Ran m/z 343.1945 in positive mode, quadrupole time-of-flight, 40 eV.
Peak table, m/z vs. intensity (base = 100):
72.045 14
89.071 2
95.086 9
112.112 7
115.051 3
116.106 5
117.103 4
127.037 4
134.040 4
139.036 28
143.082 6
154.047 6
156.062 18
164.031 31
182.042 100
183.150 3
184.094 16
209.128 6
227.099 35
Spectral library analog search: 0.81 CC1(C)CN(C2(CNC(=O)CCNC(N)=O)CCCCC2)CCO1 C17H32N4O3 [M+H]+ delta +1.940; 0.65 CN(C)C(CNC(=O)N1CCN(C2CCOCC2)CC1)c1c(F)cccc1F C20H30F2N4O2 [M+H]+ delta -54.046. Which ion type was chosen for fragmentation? [M+H]+. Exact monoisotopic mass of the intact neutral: 342.1867. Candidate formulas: C18H28ClFN2O (-0.6 ppm), C16H24F2N4O2 (+1.4 ppm), C12H31N4O3PS (+5.2 ppm), C14H32ClN2O3P (+9.7 ppm); 41 CHNOPSFCl formulas within 10 ppm. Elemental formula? C16H24F2N4O2. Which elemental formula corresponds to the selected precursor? C16H25F2N4O2+. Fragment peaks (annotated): 227.099 C11H13F2N2O+, 182.042 C9H6F2NO+, 164.031 C9H4F2N+, 156.062 C8H8F2N+, 139.036 C8H5F2+. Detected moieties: amide; tertiary amine; urea; benzene ring; aryl fluoride. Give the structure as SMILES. CC(NC(=O)NCC(c1c(F)cccc1F)N(C)C)C(=O)N(C)C.
